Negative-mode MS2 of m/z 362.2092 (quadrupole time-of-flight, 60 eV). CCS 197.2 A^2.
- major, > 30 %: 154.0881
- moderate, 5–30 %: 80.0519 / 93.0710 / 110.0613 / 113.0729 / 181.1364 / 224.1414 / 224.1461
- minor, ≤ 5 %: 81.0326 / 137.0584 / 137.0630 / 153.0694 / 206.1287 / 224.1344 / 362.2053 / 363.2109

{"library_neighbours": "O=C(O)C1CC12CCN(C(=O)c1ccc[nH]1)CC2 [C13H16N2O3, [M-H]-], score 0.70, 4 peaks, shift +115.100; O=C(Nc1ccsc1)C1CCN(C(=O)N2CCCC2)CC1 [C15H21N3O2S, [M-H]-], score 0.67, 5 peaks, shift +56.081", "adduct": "[M-H]-", "formula": "C19H29N3O4", "precursor_ion": "C19H28N3O4-", "fragments": "224.1414 C11H18N3O2-; 181.1364 C10H17N2O-; 154.0881 C8H12NO2-; 113.0729 C5H9N2O-; 110.0613 C6H8NO-; 93.0710 C7H9-; 80.0519 C5H6N-", "groups": "carboxylic acid; amide; urea; piperidine; pyrrolidine", "smiles": "O=C(NC1C2CCC(C2)C1C(=O)O)C1CCN(C(=O)N2CCCC2)CC1", "name": "rac-(1R,2S,3R,4S)-3-[1-(pyrrolidine-1-carbonyl)piperidine-4-amido]bicyclo[2.2.1]heptane-2-carboxylic acid"}
